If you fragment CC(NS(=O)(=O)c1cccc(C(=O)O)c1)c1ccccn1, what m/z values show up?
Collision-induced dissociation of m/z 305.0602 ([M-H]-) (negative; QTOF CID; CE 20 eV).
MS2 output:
strong (>30%): 261.0708 [C13H13N2O2S-] 305.0610 [C14H13N2O4S-]
medium (5-30%): 156.0119 [C6H6NO2S-] 185.0378 [C7H9N2O2S-]
weak (<5%): 79.9810 [H2NO2S-]
